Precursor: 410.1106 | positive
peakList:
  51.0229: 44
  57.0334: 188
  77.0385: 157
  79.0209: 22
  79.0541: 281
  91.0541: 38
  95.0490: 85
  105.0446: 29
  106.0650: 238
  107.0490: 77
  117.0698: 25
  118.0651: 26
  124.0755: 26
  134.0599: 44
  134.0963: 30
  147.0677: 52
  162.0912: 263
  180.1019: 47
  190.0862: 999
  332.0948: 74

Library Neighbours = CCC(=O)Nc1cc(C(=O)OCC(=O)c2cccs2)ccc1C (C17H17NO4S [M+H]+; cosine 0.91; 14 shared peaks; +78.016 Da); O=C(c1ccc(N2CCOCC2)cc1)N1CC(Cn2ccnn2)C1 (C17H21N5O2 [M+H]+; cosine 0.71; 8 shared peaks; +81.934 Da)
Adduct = [M+H-2H2O]+
Candidate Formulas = C20H23N5O3S2 (+0.5 ppm), C13H17F6N9S (+2.9 ppm), C12H27F3N3O7PS (-3.3 ppm), C25H17F6N (-4.6 ppm); 132 CHNOPSFCl formulas within 5 ppm
Formula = C20H23N5O3S2
Fragments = 134.0963 C9H12N+, 106.0650 C7H8N+, 51.0229 C4H3+
Smiles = O=S(=O)(c1cc(-c2noc(C3CCCC3)n2)cs1)N1CCN(c2ccccn2)CC1
Name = 1-{[4-(5-CYCLOPENTYL-1,2,4-OXADIAZOL-3-YL)THIOPHEN-2-YL]SULFONYL}-4-(PYRIDIN-2-YL)PIPERAZINE
Instrument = Orbitrap ID-X, MSn scans merged into one pseudo-MS2
Collision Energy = stepped or merged NCE 15/20/40/60
